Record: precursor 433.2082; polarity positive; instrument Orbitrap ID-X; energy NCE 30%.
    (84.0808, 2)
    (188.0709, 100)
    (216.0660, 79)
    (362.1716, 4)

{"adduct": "[M+H]+", "formula": "C21H28N4O6", "fragments": "362.1716 C18H24N3O5+, 216.0660 C12H10NO3+, 188.0709 C11H10NO2+", "rdbe": "10", "groups": "carboxylic acid; amide; primary amine; aniline nitrogen; benzene ring", "name": "D-Ala-Lys-AMCA", "smiles": "Cc1c(CC(=O)NCCCCC(NC(=O)C(C)N)C(=O)O)c(=O)oc2cc(N)ccc12"}
